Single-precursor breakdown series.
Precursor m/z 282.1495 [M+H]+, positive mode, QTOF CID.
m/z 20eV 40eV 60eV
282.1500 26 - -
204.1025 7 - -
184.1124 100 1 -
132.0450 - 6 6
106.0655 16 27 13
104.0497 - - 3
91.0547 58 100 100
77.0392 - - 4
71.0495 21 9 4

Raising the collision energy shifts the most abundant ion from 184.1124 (C13H14N+) to 91.0547 (C7H7+).
Question: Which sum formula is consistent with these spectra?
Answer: C18H19NO2
Question: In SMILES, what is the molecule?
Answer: O=C(Nc1ccccc1Cc1ccccc1)C1CCCO1
Question: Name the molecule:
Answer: N-(2-benzylphenyl)oxolane-2-carboxamide
